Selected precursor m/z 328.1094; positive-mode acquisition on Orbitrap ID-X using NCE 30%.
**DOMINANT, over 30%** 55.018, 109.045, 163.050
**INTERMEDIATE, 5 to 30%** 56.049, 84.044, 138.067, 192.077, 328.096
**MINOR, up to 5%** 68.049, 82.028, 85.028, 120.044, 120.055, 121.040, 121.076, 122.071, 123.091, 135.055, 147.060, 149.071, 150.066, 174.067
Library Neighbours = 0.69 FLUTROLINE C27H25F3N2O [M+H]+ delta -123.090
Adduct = [M+H]+
Candidate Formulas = C8H16F2N7O3P (+0.3 ppm), C17H14FN3O3 (+0.6 ppm), C10H14FN9OS (-1.5 ppm), C14H21ClF3NS (-4.3 ppm), C15H19FNO4P (-4.4 ppm); 31 CHNOPSFCl formulas within 5 ppm
Formula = C17H14FN3O3
Fragments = 192.077 C9H10N3O2+; 163.050 C8H7N2O2+; 138.067 C6H8N3O+; 120.055 C6H6N3+; 109.045 C7H6F+; 84.044 C4H6NO+; 56.049 C3H6N+; 55.018 C3H3O+
Diagnostic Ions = 109.045 = fluorobenzyl
Smiles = O=C(Cc1ccc(F)cc1)N1CC(c2nc(-c3ccco3)no2)C1
